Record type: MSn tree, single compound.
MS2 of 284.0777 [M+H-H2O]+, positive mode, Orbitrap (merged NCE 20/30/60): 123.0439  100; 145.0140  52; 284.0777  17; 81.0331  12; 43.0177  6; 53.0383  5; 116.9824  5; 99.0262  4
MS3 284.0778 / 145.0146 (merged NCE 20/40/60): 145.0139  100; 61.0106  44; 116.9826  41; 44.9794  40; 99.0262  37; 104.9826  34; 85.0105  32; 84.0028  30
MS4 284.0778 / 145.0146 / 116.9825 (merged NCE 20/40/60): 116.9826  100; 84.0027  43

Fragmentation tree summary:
C13H18NO2S2+, minus C7H9NO2 gives C6H9S2+, minus C2H4 gives C4H5S2+
formula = C13H19NO3S2
smiles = Cc1cc(C(=O)NCC2(O)CSCCSC2)c(C)o1
name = N-[(6-Hydroxy-1,4-dithiepan-6-yl)methyl]-2,5-dimethylfuran-3-carboxamide
